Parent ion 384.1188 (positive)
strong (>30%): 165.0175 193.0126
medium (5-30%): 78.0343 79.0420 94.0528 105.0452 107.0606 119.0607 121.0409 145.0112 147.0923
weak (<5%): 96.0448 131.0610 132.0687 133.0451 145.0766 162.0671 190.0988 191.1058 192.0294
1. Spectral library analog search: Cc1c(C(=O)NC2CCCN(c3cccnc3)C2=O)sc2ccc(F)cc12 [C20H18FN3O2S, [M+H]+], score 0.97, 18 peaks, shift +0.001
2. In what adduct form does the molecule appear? [M+H]+
3. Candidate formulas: C19H23ClFNO2S (-1.8 ppm), C20H18FN3O2S (+3.0 ppm), C11H24ClF2N3O5S (+5.7 ppm), C10H24F2N3O6PS (+6.2 ppm), C13H19F2N3O8 (-6.5 ppm); 135 CHNOPSFCl formulas within 10 ppm
4. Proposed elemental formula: C20H18FN3O2S
5. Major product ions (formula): 193.0126 C10H6FOS+, 165.0175 C9H6FS+, 119.0607 C7H7N2+
6. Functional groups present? amide; lactam; benzene ring; pyridine; thiophene; aryl fluoride
7. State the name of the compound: 4-fluoro-3-methyl-N-[2-oxo-1-(pyridin-3-yl)piperidin-3-yl]-1-benzothiophene-2-carboxamide
8. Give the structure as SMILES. Cc1c(C(=O)NC2CCCN(c3cccnc3)C2=O)sc2cccc(F)c12
9. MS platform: Bruker timsTOF Pro 2
10. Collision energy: 60 eV
11. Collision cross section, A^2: 195.0
